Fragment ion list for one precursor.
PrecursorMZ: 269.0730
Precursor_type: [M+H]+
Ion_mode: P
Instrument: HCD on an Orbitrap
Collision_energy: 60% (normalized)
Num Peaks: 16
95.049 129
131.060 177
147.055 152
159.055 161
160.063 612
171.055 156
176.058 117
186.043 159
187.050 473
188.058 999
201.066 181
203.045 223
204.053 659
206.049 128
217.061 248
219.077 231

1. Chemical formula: C12H10F2N2O3
2. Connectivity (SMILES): COc1cc(-c2ccc(=O)[nH]n2)ccc1OC(F)F
3. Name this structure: zardaverine
